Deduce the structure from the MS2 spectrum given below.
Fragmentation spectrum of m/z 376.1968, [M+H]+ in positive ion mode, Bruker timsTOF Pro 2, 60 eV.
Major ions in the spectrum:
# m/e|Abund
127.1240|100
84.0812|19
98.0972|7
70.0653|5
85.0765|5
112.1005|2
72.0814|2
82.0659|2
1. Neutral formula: C16H24F3N5O2
2. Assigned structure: Cc1noc(C2(C(F)(F)F)CCN(C(=O)C(C)(C)N3CCNCC3)C2)n1
